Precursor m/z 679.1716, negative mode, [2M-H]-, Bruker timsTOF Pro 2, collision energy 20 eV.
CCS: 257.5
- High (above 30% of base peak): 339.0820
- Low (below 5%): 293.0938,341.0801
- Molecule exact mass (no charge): 340.0893
- Formula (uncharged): C15H17FN2O4S
- Determine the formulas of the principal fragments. 339.0820 C15H16FN2O4S-
